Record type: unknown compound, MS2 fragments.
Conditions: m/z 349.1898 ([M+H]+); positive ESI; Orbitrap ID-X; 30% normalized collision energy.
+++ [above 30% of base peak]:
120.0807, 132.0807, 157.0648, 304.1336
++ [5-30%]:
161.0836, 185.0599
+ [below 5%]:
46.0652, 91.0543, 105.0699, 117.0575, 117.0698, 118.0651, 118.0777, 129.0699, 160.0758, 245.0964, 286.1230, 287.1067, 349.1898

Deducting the [M+H]+ adduct from the precursor gives 349.1898 - 1.0073 = 348.1825 Da.
Q: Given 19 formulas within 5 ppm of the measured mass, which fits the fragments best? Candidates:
C15H21FN8O +0.8 ppm, 80%
C22H24N2O2 -3.6 ppm, 100%
C13H26FN6O2P -3.9 ppm, 83%
On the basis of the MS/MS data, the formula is C22H24N2O2 (-3.6 ppm; 12 rings and double bonds).
Identify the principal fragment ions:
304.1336 C20H18NO2+, loss of dimethylamine or ethylamine (C2H7N)
185.0599 C12H9O2+, loss of C10H16N2
161.0836 C10H11NO+, loss of C12H14NO
157.0648 C11H9O+, loss of C11H16N2O
132.0807 C9H10N+, loss of C13H15NO2
120.0807 C8H10N+, loss of C14H15NO2
46.0652 C2H8N+, loss of C20H17NO2
Best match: CN(C)C(CNC(=O)COc1ccc2ccccc2c1)c1ccccc1 [C22H24N2O2]
